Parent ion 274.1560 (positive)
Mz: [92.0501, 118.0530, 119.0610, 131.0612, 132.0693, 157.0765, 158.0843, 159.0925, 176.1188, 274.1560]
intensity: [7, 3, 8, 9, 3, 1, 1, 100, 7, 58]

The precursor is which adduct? [M+H]+
Neutral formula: C15H19N3O2
Which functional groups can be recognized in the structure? amide; benzene ring; imidazole
Assigned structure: CCC(NC(=O)C1CCOC1)c1nc2ccccc2[nH]1
Which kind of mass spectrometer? Bruker timsTOF Pro 2
Collision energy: 20/40/60 eV combined
CCS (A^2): 163.6
